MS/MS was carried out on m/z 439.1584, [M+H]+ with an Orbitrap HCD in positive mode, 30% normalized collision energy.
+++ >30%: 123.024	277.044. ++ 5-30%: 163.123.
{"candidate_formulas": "C22H28Cl2F4 (+1.6 ppm), C14H30F3N4O2PS2 (+2.6 ppm), C14H27Cl2F3N6O2 (-3.1 ppm), C23H23FN4O2S (-3.3 ppm); 125 CHNOPSFCl formulas within 5 ppm", "formula": "C23H23FN4O2S", "smiles": "O=C(Nc1nc(CCC(=O)N2CCN(c3ccccc3)CC2)cs1)c1ccc(F)cc1"}
